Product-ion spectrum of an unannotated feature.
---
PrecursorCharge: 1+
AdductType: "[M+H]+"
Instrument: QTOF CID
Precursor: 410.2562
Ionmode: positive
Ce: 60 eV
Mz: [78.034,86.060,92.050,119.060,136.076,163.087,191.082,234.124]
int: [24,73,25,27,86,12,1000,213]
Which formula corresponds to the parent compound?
C23H31N5O2
What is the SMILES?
Cc1cccc(N2CCN(CCNC(=O)c3ccc(N4CCOCC4)nc3)CC2)c1
